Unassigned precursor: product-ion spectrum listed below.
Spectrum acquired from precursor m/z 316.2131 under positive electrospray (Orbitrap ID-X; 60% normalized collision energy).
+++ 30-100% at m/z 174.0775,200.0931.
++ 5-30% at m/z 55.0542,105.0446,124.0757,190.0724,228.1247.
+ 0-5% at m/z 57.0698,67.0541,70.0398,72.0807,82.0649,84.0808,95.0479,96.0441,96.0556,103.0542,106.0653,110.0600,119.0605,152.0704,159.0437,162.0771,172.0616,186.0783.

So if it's [M+H]+, the molecule itself is 316.2131 - 1.0073 = 315.2058 Da.
A 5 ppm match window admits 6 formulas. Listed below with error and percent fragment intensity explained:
C17H25N5O -0.3 ppm, 98%
C14H26FN5O2 -3.9 ppm, 21%
C16H29NO5 +4.0 ppm, 16%
The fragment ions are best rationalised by C17H25N5O (delta -0.3 ppm, RDBE 8).
Major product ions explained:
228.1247 C12H14N5+, loss of C5H12O
200.0931 C10H10N5+, loss of C7H16O
174.0775 C8H8N5+, loss of C9H18O
105.0446 C6H5N2+, loss of C11H21N3O
55.0542 C4H7+, loss of C13H19N5O
Structural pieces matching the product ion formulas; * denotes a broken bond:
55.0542 *CC(C)C
Identified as N1(c2nnc(-c3ccccn3)n2CC(C)C)CCC(OC)CC1 (molecular formula C17H25N5O).
